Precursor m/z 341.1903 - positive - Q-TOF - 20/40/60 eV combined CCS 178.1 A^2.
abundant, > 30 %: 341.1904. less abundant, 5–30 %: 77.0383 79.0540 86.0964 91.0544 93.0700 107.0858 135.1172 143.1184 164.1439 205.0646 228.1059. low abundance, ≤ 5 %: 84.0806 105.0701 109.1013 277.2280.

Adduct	[M+H]+
Neutral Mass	340.1821
Candidate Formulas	C12H23F3N6O2 (-1.3 ppm), C13H27F2N4O2P (-2.8 ppm), C17H28N2O3S (+2.8 ppm), C19H26F2O3 (-5.8 ppm), C14H30ClFN4S (-9.8 ppm); 40 CHNOPSFCl formulas within 10 ppm
Formula	C17H28N2O3S
Rdbe	5
Smiles	N1(C(=O)CN2C3CC4CCC3(CS2(=O)=O)C4(C)C)CCCCC1
